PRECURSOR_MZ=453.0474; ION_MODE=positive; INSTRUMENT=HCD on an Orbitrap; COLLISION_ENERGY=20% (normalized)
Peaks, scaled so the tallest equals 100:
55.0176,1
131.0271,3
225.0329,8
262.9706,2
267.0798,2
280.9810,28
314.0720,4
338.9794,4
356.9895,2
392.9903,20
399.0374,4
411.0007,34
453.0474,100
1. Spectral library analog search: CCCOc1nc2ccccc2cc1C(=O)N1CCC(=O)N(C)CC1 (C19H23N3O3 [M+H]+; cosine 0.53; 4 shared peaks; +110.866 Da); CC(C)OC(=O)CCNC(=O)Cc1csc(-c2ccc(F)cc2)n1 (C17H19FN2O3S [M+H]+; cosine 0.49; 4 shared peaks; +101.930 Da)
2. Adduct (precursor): [M+H]+
3. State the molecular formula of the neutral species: C19H21BrN2O4S
4. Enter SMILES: COc1ccc(Br)cc1C1C(C(=O)OC(C)C)=C(C)N=C2SCCC(=O)N21
